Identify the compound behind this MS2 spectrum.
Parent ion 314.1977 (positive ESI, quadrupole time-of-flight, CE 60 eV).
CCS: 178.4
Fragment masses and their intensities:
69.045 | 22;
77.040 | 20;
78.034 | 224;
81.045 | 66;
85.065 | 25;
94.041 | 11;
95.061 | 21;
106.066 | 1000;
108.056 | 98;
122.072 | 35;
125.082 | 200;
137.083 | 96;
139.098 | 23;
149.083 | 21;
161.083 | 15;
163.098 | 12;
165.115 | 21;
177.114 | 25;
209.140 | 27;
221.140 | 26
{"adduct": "[M+H]+", "formula": "C17H23N5O", "smiles": "C1COCC(Nc2ccnc(N(C)CCc3ccccn3)n2)C1", "name": "N2-methyl-N4-(oxan-3-yl)-N2-[2-(pyridin-2-yl)ethyl]pyrimidine-2,4-diamine"}
